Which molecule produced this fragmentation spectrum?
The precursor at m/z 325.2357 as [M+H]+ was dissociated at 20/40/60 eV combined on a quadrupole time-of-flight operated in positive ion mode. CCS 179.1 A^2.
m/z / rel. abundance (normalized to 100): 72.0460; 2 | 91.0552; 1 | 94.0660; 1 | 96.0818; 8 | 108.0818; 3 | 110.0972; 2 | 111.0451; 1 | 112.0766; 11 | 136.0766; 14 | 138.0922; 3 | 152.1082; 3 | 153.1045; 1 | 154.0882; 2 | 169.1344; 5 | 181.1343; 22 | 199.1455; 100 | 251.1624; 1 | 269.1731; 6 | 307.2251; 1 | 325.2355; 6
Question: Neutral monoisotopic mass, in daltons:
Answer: 324.2274
Question: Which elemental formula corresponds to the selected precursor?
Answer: C15H29N6O2+
Question: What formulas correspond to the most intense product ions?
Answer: 199.1455 C10H19N2O2+, 181.1343 C10H17N2O+, 136.0766 C8H10NO+
Question: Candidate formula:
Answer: C15H28N6O2
Question: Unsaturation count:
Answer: 5
Question: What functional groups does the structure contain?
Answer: amide; alcohol; tertiary amine; piperidine
Question: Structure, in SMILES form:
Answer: CN(C)C(=O)CC1(O)CCCN(Cc2nnnn2C(C)(C)C)C1
